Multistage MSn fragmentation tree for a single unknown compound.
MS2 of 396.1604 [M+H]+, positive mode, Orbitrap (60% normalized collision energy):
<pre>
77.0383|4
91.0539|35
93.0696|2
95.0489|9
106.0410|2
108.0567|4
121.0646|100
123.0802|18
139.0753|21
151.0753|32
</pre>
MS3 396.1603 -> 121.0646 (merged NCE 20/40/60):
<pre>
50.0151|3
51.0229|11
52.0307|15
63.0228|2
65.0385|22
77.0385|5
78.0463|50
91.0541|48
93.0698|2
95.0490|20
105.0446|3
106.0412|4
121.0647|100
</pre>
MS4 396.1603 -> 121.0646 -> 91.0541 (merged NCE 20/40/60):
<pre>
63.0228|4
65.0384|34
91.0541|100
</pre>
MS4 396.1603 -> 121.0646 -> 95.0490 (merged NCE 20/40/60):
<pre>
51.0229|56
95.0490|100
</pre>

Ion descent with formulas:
C23H23FNO4+ -(C15H14FNO3)-> C8H9O+ -(CH2O)-> C7H7+
C23H23FNO4+ -(C15H14FNO3)-> C8H9O+ -(C2H2)-> C6H7O+
{"formula": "C23H22FNO4", "class": "Diphenylethers", "smiles": "COc1ccc(OC)c(CN(C(C)=O)c2cc(F)ccc2Oc2ccccc2)c1"}
